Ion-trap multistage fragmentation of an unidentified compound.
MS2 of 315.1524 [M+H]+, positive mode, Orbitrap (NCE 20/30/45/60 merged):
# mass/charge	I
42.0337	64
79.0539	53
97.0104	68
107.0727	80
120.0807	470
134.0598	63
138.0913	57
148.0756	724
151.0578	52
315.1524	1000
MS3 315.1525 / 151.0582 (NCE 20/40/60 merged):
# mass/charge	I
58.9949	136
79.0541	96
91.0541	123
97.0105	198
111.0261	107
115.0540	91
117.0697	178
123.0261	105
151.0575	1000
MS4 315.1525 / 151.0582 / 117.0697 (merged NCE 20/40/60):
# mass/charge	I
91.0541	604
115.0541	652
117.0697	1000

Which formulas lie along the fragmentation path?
C18H23N2OS+, minus C9H12N2O gives C9H11S+, minus H2S gives C9H9+
{"formula": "C18H22N2OS", "smiles": "CN(C)c1cccc(C(=O)N2CCC(c3ccsc3)CC2)c1"}
